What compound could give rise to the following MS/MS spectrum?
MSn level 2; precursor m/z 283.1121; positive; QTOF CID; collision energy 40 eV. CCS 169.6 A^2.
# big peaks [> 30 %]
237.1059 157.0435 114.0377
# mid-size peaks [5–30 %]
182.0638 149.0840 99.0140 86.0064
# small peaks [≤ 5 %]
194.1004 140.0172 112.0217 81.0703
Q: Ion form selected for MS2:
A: [M+H]+
Q: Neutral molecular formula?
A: C13H18N2O3S
Q: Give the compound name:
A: 1-(2-ethyl-1,3-thiazole-5-amido)cyclohexane-1-carboxylic acid
Q: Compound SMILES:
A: CCc1ncc(C(=O)NC2(C(=O)O)CCCCC2)s1
